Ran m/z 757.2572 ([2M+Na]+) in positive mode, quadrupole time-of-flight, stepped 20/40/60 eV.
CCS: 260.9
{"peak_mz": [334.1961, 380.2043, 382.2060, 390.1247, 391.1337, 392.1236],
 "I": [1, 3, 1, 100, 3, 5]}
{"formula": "C20H21N3O2S"}
